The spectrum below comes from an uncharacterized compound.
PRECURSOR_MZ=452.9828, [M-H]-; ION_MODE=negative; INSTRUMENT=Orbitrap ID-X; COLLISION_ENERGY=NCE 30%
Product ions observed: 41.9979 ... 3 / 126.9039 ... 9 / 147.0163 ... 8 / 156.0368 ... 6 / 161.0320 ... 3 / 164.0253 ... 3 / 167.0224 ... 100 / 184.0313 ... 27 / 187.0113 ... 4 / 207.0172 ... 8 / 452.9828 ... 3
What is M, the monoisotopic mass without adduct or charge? 453.9914
The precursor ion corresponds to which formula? C14H10F4IN4O-
Neutral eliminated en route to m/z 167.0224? C9H7IN2O
Formula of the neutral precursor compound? C14H11F4IN4O
Functional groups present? amide; benzene ring; pyrazole
Propose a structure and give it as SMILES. O=C(Cn1nc(C(F)F)cc1C(F)F)NN=Cc1cccc(I)c1
